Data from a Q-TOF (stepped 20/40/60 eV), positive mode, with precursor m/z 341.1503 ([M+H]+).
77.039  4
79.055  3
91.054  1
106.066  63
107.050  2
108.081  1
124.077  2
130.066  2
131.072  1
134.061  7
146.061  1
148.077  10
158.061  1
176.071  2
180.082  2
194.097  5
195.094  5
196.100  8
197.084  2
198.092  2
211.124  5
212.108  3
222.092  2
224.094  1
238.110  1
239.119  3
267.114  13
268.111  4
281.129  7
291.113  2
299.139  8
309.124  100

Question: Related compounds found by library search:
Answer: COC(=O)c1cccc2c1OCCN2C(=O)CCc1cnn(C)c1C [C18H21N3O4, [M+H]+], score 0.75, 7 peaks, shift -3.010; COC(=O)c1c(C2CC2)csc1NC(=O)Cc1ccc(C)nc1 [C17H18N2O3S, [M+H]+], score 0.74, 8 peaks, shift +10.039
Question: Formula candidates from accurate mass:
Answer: C19H20N2O4 (+2.1 ppm), C11H22ClF5N4 (-6.7 ppm), C16H30ClFS2 (-9.2 ppm); 61 CHNOPSFCl formulas within 10 ppm
Question: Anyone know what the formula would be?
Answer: C19H20N2O4
Question: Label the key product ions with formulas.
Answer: 309.124 C18H17N2O3+, 267.114 C16H15N2O2+, 106.066 C7H8N+
Question: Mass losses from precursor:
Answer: CH4O (methanol) to 309.124
Question: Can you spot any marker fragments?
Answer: 77.039 = phenyl
Question: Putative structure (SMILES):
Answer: COC(=O)c1ccc(C)c(NC(=O)Cc2ccc(NC(C)=O)cc2)c1
